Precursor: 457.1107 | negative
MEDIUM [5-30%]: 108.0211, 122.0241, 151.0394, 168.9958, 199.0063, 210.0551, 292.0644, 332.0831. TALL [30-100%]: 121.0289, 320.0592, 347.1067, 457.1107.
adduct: [M-H]-
formula: C19H26N2O7S2
smiles: O=S(=O)(Nc1cc(S(=O)(=O)N(CC)CC)ccc1OC)c1cc(OC)ccc1OC
instrument: Orbitrap ID-X
collision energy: stepped or merged NCE 20/45/60
